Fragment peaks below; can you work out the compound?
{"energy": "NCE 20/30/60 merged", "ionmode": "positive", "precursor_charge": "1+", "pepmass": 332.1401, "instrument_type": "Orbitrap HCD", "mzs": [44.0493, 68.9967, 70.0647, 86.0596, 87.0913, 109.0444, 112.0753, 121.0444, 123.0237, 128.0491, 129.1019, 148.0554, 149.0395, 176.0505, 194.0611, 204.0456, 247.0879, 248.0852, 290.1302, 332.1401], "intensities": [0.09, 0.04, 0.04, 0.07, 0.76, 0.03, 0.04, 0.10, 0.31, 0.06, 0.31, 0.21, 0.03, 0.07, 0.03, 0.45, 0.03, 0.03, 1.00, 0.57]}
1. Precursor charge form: [M+H]+
2. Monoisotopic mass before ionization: 331.1332
3. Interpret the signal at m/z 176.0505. C10H7FNO+
4. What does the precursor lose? C2H2O (ketene) to 290.1302
5. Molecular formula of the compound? C17H18FN3O3
6. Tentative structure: CC(=O)N1CCN(C(=O)Cc2cc(-c3ccc(F)cc3)on2)CC1
